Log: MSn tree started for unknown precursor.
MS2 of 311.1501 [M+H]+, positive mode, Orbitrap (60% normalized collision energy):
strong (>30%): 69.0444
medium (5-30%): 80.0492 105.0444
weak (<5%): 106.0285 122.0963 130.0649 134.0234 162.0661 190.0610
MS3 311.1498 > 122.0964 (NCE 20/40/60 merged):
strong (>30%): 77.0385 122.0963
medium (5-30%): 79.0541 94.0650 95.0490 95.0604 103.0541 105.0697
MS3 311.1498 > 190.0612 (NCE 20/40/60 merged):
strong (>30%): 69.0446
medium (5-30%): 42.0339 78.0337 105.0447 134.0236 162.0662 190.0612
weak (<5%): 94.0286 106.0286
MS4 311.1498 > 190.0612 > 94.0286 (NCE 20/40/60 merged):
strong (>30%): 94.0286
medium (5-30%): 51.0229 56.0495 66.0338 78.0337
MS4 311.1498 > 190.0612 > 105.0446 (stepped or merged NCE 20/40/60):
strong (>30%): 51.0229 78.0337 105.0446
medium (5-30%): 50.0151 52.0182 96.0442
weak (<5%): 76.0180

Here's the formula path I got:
C17H19N4O2+ -(C9H7N3O2)-> C8H12N+
C17H19N4O2+ -(C8H11N)-> C9H8N3O2+ -(C4H4N2O)-> C5H4NO+
C17H19N4O2+ -(C8H11N)-> C9H8N3O2+ -(C3H3NO2)-> C6H5N2+
FORMULA: C17H18N4O2
SMILES: C(=O)(Nc1ccccc1CC)c1cccn1Cc1noc(C)n1
